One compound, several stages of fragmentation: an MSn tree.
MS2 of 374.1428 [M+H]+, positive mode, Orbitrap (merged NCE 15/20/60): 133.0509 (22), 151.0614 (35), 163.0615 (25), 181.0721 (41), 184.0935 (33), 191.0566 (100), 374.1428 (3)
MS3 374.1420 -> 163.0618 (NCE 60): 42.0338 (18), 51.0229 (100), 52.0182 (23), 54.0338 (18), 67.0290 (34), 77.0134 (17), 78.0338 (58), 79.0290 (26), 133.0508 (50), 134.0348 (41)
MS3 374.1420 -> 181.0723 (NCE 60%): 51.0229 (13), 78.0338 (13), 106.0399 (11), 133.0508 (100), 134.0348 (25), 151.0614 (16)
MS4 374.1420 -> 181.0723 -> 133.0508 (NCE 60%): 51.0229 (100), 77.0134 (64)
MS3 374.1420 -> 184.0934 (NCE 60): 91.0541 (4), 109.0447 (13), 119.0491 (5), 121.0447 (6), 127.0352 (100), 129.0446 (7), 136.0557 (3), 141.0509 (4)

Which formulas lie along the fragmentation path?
C18H18F2N5O2+ -(C11H11F2NO)-> C7H7N4O+
C18H18F2N5O2+ -(C8H6N4O2)-> C10H12F2N+
{"formula": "C18H17F2N5O2", "smiles": "Cn1ncc2c(=O)n(CC(=O)N3CCC(c4c(F)cccc4F)C3)cnc21"}
